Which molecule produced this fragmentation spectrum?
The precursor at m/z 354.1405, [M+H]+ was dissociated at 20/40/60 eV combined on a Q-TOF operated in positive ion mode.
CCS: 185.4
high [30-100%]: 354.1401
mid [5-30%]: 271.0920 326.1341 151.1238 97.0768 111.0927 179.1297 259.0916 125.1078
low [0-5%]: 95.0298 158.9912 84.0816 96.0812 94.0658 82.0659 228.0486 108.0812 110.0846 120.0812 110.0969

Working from [M+H]+: M = 354.1405 - 1.0073 = 353.1332 Da.
68 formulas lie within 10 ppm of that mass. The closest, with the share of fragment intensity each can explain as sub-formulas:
C12H21F2N5O3S -0.3 ppm, 100%
C15H20FN5O2S +3.0 ppm, 100%
C13H22F2N3O4P +4.6 ppm, 98%
C10H21ClFN9S +5.4 ppm, 100%
C12H18F3N5O4 +6.0 ppm, 100%
Coverage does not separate C15H20FN5O2S from C12H18F3N5O4; the formula is C15H20FN5O2S (+3.0 ppm, RDBE 8).
Observed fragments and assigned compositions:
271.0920 C12H16FN2O2S+, loss of C3H5N3
259.0916 C11H16FN2O2S+, loss of C4H5N3
179.1297 C9H15N4+, loss of C6H6FNO2S
158.9912 C6H4FO2S+, loss of C9H17N5
111.0927 C6H11N2+, loss of C9H10FN3O2S
97.0768 C5H9N2+, loss of C10H12FN3O2S
96.0812 C6H10N+, loss of C9H11FN4O2S
95.0298 C6H4F+, loss of C9H17N5O2S
84.0816 C5H10N+, loss of C10H11FN4O2S; tetrahydropyridinium (piperidine type)
Identification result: 4-fluoro-N-{1-[(1-methyl-1H-1,2,3-triazol-4-yl)methyl]piperidin-4-yl}benzene-1-sulfonamide (C15H20FN5O2S) with SMILES C1CN(Cc2cn(C)nn2)CCC1NS(=O)(=O)c1ccc(F)cc1.
